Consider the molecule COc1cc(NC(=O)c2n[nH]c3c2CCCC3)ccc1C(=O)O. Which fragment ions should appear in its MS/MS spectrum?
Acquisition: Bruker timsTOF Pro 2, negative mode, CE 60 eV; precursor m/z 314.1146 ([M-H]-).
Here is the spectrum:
107.038, 999 "C6H5NO-" / 121.078, 523 "C7H9N2-" / 134.025, 189 "C7H4NO2-" / 93.047, 181 "C5H5N2-" /
254.094, 181 "C14H12N3O2-" / 119.061, 152 "C7H7N2-" / 122.062, 77 "C7H8NO-" / 91.031, 62 "C5H3N2-" /
117.045, 59 "C7H5N2-" / 227.081, 35 "C13H11N2O2-" / 118.031, 31 "C7H4NO-"
Collision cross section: 178.6
